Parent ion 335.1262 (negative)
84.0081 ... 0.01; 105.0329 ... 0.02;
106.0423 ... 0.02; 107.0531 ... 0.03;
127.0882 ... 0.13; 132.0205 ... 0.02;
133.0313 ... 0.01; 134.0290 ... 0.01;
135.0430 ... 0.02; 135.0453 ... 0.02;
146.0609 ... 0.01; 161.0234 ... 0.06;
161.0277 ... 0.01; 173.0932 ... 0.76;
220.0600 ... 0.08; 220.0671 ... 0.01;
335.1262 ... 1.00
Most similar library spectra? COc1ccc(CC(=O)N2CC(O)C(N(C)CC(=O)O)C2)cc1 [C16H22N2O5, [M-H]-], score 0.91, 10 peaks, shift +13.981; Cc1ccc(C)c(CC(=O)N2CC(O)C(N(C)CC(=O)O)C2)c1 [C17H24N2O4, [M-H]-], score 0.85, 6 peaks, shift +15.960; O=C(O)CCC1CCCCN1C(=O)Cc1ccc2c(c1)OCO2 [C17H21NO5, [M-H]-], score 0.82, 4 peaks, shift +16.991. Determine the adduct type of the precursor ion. [M-H]-. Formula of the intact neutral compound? C16H20N2O6. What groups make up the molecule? carboxylic acid; amide; alcohol; tertiary amine; benzene ring; pyrrolidine. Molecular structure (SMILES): CN(CC(=O)O)C1CN(C(=O)Cc2ccc3c(c2)OCO3)CC1O. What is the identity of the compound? 2-{[(4R)-1-[2-(1,3-dioxaindan-5-yl)acetyl]-4-hydroxypyrrolidin-3-yl](methyl)amino}acetic acid. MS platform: Bruker timsTOF Pro 2. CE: 20/40/60 eV combined. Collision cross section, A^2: 186.0.
